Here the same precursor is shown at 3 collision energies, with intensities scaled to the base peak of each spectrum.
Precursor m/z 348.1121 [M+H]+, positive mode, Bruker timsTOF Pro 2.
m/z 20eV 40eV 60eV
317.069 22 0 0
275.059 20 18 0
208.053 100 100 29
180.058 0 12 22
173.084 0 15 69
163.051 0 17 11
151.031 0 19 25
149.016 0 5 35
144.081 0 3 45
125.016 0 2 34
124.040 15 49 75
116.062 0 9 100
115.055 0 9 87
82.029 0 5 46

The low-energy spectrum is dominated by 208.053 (C11H11ClNO+), the high-energy spectrum by 116.062 (C9H8+).
Question: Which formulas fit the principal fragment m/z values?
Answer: 317.069 C16H14ClN2O3+, 275.059 C14H12ClN2O2+, 208.053 C11H11ClNO+, 180.058 C10H11ClN+, 163.051 C8H7N2O2+, 151.031 C9H8Cl+, 149.016 C9H6Cl+, 144.081 C10H10N+
Question: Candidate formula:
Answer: C17H18ClN3O3
Question: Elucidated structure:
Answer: Cc1nc(C(=O)NC2CC(=O)N(C)C2c2ccc(Cl)cc2)c(C)o1
